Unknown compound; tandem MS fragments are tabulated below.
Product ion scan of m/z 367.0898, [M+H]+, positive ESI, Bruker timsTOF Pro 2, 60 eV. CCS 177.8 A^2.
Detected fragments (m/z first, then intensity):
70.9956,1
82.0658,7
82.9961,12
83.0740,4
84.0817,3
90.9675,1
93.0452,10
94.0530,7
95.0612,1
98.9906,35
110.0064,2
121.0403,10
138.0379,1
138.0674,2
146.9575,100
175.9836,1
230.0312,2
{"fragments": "146.9575 C4H3O2S2+, 121.0403 C6H5N2O+, 93.0452 C5H5N2+, 82.9961 C4H3S+, 82.0658 C5H8N+", "formula": "C15H18N4O3S2", "groups": "amide, sulfonamide, piperidine, thiophene, pyrimidine", "smiles": "O=C(Cc1cncnc1)NC1CCCN(S(=O)(=O)c2cccs2)C1", "name": "2-(pyrimidin-5-yl)-N-[(3R)-1-(thiophene-2-sulfonyl)piperidin-3-yl]acetamide"}
